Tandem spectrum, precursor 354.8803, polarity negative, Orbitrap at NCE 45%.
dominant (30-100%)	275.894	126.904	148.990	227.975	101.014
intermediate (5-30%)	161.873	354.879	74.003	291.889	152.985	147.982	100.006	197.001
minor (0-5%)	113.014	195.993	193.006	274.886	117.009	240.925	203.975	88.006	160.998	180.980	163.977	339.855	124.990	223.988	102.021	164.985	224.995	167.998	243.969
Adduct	[M-H]-
Neutral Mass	355.8883
Formula	C8H6ClIN2O2S
Fragments	275.894 C7H2ClIN2-, 274.886 C7HClIN2-, 227.975 C8H5ClN2O2S-, 193.006 C8H5N2O2S-, 148.990 C7H2ClN2-, 147.982 C7HClN2-, 126.904 I-, 113.014 C7HN2-
Smiles	c12cc(Cl)c(I)cc1nc(S(C)(=O)=O)[nH]2
